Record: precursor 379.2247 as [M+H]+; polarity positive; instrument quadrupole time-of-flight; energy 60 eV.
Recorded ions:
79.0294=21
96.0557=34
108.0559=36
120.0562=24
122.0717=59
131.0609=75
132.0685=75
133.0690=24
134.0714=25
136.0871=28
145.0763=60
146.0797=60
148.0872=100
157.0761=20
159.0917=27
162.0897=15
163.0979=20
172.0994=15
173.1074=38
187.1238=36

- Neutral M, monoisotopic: 378.2168
- Assign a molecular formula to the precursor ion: C21H27N6O+
- What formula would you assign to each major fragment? 187.1238 C12H15N2+; 173.1074 C11H13N2+; 148.0872 C8H10N3+; 145.0763 C9H9N2+; 132.0685 C8H8N2+; 131.0609 C8H7N2+; 122.0717 C6H8N3+; 108.0559 C5H6N3+
- Note: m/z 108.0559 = C5H6N3+
- Identify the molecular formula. C21H26N6O
- 2D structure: n1(CC(=O)N2CCN(c3ncccn3)CC2)c(CCCC)nc2ccccc21
